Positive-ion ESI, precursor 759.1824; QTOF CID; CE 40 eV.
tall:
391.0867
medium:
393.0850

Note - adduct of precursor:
[2M+Na]+
Which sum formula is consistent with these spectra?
C17H21ClN2O3S
